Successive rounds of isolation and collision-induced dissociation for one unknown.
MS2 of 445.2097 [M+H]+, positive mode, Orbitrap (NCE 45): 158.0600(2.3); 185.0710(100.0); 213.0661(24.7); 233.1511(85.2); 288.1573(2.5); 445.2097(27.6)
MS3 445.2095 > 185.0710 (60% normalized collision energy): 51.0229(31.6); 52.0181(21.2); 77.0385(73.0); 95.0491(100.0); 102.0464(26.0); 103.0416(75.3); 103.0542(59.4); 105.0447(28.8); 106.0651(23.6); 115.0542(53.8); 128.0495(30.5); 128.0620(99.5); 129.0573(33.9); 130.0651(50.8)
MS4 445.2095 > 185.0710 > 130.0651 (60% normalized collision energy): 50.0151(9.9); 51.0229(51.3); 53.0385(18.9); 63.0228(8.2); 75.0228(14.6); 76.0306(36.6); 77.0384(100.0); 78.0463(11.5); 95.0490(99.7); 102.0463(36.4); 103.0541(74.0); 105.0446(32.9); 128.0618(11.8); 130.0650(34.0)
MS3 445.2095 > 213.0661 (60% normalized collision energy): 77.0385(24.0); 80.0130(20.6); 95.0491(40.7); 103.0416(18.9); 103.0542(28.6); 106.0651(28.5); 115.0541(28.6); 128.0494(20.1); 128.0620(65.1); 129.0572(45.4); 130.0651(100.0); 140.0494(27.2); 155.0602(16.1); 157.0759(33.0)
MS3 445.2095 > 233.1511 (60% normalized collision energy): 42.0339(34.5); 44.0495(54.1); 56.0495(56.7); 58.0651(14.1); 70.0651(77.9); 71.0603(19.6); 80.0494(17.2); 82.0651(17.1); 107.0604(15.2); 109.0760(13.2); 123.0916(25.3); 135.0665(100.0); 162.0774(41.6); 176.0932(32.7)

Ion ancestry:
C23H25N8O2+ -(C12H16N6O)-> C11H9N2O+ -(C2HNO)-> C9H8N+
C23H25N8O2+ -(C11H16N6)-> C12H9N2O2+
C23H25N8O2+ -(C12H8N2O2)-> C11H17N6+
Formula	C23H24N8O2
Smiles	Cc1nnc2ccc(N3CCCN(C(=O)Cn4nc(-c5ccccc5)ccc4=O)CC3)nn12
